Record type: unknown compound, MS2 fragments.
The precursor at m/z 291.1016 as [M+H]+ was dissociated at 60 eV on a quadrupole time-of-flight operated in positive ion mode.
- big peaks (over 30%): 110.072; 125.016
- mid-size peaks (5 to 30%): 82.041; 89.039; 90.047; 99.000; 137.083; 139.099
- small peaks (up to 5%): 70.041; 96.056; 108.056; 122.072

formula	C14H15ClN4O
smiles	O=C(Cc1ccc(Cl)cc1)N1CCC(c2nnc[nH]2)C1
name	2-(4-chlorophenyl)-1-[3-(4H-1,2,4-triazol-3-yl)pyrrolidin-1-yl]ethan-1-one
